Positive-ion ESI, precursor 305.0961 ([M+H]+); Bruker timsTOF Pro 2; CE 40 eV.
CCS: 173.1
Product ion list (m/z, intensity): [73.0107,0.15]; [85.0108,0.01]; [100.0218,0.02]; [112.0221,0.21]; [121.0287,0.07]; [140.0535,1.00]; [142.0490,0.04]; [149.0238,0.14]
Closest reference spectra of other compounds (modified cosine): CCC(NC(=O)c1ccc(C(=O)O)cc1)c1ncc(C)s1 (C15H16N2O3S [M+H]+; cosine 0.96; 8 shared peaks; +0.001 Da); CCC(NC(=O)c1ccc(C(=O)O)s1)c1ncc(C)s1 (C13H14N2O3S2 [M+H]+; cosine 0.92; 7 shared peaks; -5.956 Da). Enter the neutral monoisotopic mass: 304.0882. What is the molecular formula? C15H16N2O3S. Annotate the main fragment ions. 149.0238 C8H5O3+; 140.0535 C7H10NS+; 121.0287 C7H5O2+; 112.0221 C5H6NS+. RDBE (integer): 9. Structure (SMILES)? CCC(NC(=O)c1cccc(C(=O)O)c1)c1ncc(C)s1. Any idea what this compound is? 3-{[1-(5-methyl-1,3-thiazol-2-yl)propyl]carbamoyl}benzoic acid.
